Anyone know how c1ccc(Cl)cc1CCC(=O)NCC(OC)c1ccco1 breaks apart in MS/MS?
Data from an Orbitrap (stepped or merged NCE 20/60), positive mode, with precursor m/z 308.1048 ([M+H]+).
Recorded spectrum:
m/e: 110.0596 139.0307 276.0789 82.0648 67.0539 103.0539 83.0488 125.0150 236.0016 44.0129 65.0383 80.0491
Rel. Int.: 1.000 0.258 0.249 0.229 0.199 0.141 0.058 0.035 0.030 0.027 0.024 0.024
